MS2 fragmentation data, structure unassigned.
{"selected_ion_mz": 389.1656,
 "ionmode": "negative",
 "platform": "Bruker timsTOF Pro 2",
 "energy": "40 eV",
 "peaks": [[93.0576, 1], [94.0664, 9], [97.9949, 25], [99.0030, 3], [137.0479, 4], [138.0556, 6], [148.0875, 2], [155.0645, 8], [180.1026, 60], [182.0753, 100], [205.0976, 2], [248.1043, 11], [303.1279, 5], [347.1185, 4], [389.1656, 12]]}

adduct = [M-H]-
fragments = 182.0753 C8H12N3S-; 180.1026 C10H14NO2-; 97.9949 C3H2N2S-
formula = C19H26N4O3S
smiles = Cc1[nH]c(C(=O)Nc2ncc(C3CCNCC3)s2)c(C)c1C(=O)OC(C)C
